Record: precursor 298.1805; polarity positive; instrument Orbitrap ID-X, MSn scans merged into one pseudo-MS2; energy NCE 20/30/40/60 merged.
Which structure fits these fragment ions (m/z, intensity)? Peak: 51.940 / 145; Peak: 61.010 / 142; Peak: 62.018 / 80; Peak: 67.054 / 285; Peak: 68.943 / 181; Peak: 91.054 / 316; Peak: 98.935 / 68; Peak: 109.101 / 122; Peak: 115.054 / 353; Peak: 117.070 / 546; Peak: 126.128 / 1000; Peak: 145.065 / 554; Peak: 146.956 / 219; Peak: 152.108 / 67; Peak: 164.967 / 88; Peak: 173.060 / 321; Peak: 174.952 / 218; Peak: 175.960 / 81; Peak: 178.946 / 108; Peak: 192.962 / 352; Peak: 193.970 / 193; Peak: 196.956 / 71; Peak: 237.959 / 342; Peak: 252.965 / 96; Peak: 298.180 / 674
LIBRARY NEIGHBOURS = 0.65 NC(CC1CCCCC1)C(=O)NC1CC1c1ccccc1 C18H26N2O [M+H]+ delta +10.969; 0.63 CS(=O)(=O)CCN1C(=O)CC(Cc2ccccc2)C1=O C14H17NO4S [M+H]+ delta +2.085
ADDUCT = [M+H-H2O]+
FORMULA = C19H25NO3
CLASS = Phenylpropanoic acids
GROUPS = carboxylic acid; amide; benzene ring; pyrrolidine
NAME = Mitiglinide
SMILES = O=C(O)C(CC(=O)N1CC2CCCCC2C1)Cc1ccccc1
